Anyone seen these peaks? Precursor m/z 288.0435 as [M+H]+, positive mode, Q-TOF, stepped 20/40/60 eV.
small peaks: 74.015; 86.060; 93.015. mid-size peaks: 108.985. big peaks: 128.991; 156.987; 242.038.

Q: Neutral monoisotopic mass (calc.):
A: 287.0361
Q: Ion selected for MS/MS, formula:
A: C12H12ClFNO4+
Q: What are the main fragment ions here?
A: 242.038 C11H10ClFNO2+; 156.987 C7H3ClFO+; 128.991 C6H3ClF+
Q: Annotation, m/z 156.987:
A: C7H3ClFO+
Q: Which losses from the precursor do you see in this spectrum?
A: CH2O2 (formic acid (or H2O + CO)) to 242.038
Q: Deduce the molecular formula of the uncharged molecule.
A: C12H11ClFNO4
Q: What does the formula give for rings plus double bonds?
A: 7
Q: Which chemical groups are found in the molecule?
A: carboxylic acid; amide; benzene ring; morpholine; aryl fluoride; aryl chloride
Q: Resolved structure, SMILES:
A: O=C(O)C1COCCN1C(=O)c1cc(Cl)ccc1F
Q: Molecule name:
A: 4-(5-chloro-2-fluorobenzoyl)morpholine-3-carboxylic acid
